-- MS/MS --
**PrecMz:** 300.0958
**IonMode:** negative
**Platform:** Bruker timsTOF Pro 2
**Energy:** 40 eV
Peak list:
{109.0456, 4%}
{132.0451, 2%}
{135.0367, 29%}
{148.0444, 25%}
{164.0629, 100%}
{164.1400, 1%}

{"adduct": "[M-H]-", "neutral_mass": "301.1027", "candidate_formulas": "C16H13F2N3O (+1.4 ppm), C10H23NO5S2 (+4.4 ppm), C16H16FN3S (-6.0 ppm), C9H18F2N3O4P (+9.2 ppm); 38 CHNOPSFCl formulas within 10 ppm", "formula": "C16H13F2N3O", "precursor_ion": "C16H12F2N3O-", "fragments": "164.0629 C8H7FN3-; 148.0444 C8H5FN2-; 135.0367 C7H4FN2-; 109.0456 C7H6F-", "groups": "amide, benzene ring, imidazole, aryl fluoride", "smiles": "N(Cc1nc2cc(F)ccc2[nH]1)C(=O)Cc1ccccc1F"}
